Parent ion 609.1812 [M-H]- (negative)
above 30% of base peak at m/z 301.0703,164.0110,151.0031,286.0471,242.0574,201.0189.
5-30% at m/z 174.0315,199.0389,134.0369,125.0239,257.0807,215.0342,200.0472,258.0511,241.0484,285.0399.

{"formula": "C28H34O15", "rdbe": "12", "class": "Phenylpropanoids and polyketides > Flavonoids > Flavonoid glycosides", "name": "Neohesperidin", "smiles": "COc1ccc(C2CC(=O)c3c(O)cc(OC4OC(CO)C(O)C(O)C4OC4OC(C)C(O)C(O)C4O)cc3O2)cc1O", "reported_from": "Citrus reticulata, Citrus deliciosa, Citrus maxima and 11 more", "instrument": "Orbitrap ID-X", "collision_energy": "NCE 60%"}
